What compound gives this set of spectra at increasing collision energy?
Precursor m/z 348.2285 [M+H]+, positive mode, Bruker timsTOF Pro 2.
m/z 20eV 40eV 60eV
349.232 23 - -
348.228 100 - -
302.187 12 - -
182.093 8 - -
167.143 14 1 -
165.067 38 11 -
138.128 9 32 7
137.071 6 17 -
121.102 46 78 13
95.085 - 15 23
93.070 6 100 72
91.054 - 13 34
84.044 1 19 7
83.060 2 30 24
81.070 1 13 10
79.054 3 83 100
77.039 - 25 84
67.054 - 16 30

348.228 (C19H30N3O3+) is most intense at low collision energy but is overtaken by 79.054 (C6H7+) at high collision energy.
Fragments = 302.187 C17H24N3O2+, 167.143 C11H19O+, 165.067 C8H9N2O2+, 138.128 C9H16N+, 137.071 C7H9N2O+, 121.102 C9H13+, 95.085 C7H11+, 93.070 C7H9+
Formula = C19H29N3O3
Smiles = CCOC1CC(NC(=O)CCc2nc(C3CC3)no2)C12CCCCC2
